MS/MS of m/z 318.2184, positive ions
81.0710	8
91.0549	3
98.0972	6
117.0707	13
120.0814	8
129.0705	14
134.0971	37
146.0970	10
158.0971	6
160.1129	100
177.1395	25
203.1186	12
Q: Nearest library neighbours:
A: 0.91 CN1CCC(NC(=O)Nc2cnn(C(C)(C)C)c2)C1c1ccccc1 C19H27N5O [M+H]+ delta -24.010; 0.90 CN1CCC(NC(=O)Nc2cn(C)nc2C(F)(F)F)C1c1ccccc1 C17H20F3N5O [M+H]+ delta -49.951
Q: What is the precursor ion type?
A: [M+H]+
Q: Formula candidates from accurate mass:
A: C15H28FN3O3 (-1.1 ppm), C18H27N3O2 (+2.5 ppm), C16H32NO3P (-2.7 ppm), C13H27F4N3O (+6.6 ppm), C15H31N3O2S (-8.1 ppm); 12 CHNOPSFCl formulas within 10 ppm
Q: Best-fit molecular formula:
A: C18H27N3O2
Q: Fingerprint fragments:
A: 91.0549 = benzyl/tropylium
Q: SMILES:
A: CN1CCC(NC(=O)NC2CCCCC2O)C1c1ccccc1
Q: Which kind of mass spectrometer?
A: Bruker timsTOF Pro 2
Q: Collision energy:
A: 40 eV
Q: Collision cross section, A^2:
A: 181.1
